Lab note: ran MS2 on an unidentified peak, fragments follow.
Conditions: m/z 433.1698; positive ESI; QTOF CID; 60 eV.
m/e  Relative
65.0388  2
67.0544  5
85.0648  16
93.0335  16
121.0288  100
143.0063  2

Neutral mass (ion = [M+H]+): 433.1698 - 1.0073 = 432.1625 Da.
Elemental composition C23H26ClFN2O3 (+2.1 ppm, RDBE 11), picked from 200 formulas within 10 ppm.
Taking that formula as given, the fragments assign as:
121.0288 C7H5O2+, loss of C16H22ClFN2O
93.0335 C6H5O+, loss of C17H22ClFN2O2
85.0648 C5H9O+, loss of C18H18ClFN2O2
67.0544 C5H7+, loss of C18H20ClFN2O3
The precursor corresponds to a C23H26ClFN2O3 species with structure O=C(c1ccc(OCC2CCCO2)cc1)N1CCN(Cc2c(F)cccc2Cl)CC1.
